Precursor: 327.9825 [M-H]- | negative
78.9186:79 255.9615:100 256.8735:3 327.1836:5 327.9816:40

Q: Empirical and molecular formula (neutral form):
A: C12H12BrNO5
Q: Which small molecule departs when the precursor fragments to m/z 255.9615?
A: C3H4O2
Q: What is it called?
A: 3-[1-(6-bromo-1,3-dioxaindan-5-yl)-N-methylformamido]propanoic acid
Q: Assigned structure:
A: O1COc2cc(C(=O)N(C)CCC(=O)O)c(Br)cc21
Q: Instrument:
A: Bruker timsTOF Pro 2
Q: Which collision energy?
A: 20 eV
Q: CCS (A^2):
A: 170.2
